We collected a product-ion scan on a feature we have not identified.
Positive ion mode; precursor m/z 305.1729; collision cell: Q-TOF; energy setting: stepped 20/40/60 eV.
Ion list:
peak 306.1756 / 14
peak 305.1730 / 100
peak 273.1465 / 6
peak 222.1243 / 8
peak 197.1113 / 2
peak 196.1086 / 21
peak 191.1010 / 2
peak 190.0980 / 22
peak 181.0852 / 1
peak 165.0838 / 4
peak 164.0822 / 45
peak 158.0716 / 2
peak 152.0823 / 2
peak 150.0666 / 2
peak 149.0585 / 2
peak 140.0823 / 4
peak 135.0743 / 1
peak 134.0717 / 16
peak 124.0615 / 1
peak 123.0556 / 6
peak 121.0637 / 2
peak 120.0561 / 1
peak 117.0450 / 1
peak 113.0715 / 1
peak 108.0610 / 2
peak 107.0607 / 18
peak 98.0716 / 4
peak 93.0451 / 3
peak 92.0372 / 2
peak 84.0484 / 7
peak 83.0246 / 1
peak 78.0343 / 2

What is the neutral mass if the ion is [M+H]+? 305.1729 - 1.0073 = 304.1656 Da.
At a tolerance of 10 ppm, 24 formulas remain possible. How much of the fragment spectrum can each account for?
C16H23F3O2 +2.0 ppm, 66%
C14H20N6O2 +2.8 ppm, 85%
C9H21ClN10 +5.6 ppm, 72%
C18H24O4 -6.0 ppm, 67%
C9H18F2N10 -9.1 ppm, 68%
Since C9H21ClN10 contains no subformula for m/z 273.1465, and C14H20N6O2 yields C13H17N6O+, the latter is preferred.
Top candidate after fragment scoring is C14H20N6O2 at +2.8 ppm with RDBE 8.
Formulas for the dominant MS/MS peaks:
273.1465 C13H17N6O+, loss of methanol (CH4O)
222.1243 C11H16N3O2+, loss of C3H5N3
196.1086 C9H14N3O2+, loss of C5H7N3
190.0980 C10H12N3O+, loss of C4H9N3O
164.0822 C8H10N3O+, loss of C6H11N3O
140.0823 C6H10N3O+, loss of C8H11N3O
134.0717 C7H8N3+, loss of C7H13N3O2
123.0556 C6H7N2O+, loss of C8H14N4O
107.0607 C6H7N2+, loss of C8H14N4O2
Give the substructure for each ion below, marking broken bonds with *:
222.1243 *C1CC(OC)CN1c1nc(C)cc(OC)n1
196.1086 *C(CN(*)c1nc(C)cc(OC)n1)OC
140.0823 *N(*)c1nc(C)cc(OC)n1
123.0556 *c1nc(C)cc(OC)n1
These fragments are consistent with 4-methoxy-2-[(2S,4R)-4-methoxy-2-(3-methyl-1H-1,2,4-triazol-5-yl)pyrrolidin-1-yl]-6-methylpyrimidine, C14H20N6O2 (COc1cc(C)nc(N2CC(OC)CC2c2nc(C)n[nH]2)n1).
